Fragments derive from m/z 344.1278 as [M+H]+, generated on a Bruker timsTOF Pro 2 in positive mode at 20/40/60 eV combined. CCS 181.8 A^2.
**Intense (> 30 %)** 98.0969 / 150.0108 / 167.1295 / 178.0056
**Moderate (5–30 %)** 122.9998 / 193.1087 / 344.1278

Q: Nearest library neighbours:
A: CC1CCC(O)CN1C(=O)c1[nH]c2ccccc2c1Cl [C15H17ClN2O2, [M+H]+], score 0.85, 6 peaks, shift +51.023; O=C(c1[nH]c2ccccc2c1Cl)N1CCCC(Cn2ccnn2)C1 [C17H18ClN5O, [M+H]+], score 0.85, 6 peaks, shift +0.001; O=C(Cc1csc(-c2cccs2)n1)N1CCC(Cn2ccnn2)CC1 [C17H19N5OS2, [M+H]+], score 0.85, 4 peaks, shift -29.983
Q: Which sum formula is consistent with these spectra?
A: C17H18ClN5O
Q: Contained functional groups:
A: amide, benzene ring, indole, piperidine, aryl chloride
Q: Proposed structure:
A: O=C(c1[nH]c2ccccc2c1Cl)N1CCC(Cn2cncn2)CC1
